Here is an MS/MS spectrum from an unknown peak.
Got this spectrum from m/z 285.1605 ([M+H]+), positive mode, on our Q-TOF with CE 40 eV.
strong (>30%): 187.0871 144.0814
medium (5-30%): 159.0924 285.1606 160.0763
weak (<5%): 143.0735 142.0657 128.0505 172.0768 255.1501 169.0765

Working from [M+H]+: M = 285.1605 - 1.0073 = 284.1532 Da.
Tolerance 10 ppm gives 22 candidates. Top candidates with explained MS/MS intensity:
C17H20N2O2 +2.6 ppm, 99%
C7H18F2N8O2 +4.0 ppm, 96%
C10H17FN8O +8.1 ppm, 95%
Chosen: C17H20N2O2. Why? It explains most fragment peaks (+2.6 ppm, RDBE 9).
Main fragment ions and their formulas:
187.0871 C11H11N2O+, loss of C6H10O
159.0924 C10H11N2+, loss of C7H10O2
144.0814 C10H10N+, loss of C7H11NO2
143.0735 C10H9N+, loss of C7H12NO2
142.0657 C10H8N+, loss of C7H13NO2
Fragments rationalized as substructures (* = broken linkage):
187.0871 *NC(=O)c1cc(C)nc2ccccc12
144.0814 *c1cc(C)nc2ccccc12
143.0735 *c1cc(C)nc2ccccc12
142.0657 *c1cc(C)nc2ccccc12
What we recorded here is 2-methyl-N-[(1r,4r)-4-hydroxycyclohexyl]quinoline-4-carboxamide, with formula C17H20N2O2 and SMILES Cc1cc(C(=O)NC2CCC(O)CC2)c2ccccc2n1.
